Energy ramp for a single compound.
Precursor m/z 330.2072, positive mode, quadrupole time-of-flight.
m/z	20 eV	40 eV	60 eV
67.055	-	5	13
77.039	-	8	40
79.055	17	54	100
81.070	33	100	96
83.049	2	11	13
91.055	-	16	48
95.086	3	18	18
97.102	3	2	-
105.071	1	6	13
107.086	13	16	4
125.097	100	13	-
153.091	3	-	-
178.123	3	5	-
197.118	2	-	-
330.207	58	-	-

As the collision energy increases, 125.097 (C8H13O+) gives way to 79.055 (C6H7+) as the dominant ion.
1. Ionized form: [M+H]+
2. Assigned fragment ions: 125.097 C8H13O+, 107.086 C8H11+, 105.071 C8H9+, 95.086 C7H11+, 91.055 C7H7+, 83.049 C5H7O+, 81.070 C6H9+, 79.055 C6H7+
3. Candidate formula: C20H27NO3
4. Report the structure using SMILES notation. C=CCC1(C(=O)N2CCOC(C)(c3ccccc3)C2)CCOCC1
5. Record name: 2-methyl-2-phenyl-4-[4-(prop-2-en-1-yl)oxane-4-carbonyl]morpholine
